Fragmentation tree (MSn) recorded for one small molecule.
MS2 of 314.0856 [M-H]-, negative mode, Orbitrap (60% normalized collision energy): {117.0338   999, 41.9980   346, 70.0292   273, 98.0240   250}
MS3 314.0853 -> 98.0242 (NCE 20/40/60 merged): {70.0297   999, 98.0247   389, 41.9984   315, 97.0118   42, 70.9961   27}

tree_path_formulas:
C17H16NO3S- -(C13H12OS)-> C4H4NO2-
1. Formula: C17H17NO3S
2. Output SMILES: CC(O)(CNC(=O)c1cc2ccccc2o1)Cc1ccsc1
